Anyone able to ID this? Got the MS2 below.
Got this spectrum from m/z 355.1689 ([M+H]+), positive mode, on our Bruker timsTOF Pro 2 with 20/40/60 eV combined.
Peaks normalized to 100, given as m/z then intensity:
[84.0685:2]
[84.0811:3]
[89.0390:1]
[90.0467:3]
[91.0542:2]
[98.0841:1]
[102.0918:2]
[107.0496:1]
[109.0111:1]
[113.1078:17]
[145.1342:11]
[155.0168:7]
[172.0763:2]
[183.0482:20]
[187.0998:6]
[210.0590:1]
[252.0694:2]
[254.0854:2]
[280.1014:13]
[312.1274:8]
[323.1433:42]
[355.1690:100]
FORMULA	C17H26N2O4S
GROUPS	amide; methoxy; tertiary amine; benzene ring; piperazine
SMILES	CCS(=O)(=O)c1cccc(CC(=O)N2CCN(CCOC)CC2)c1
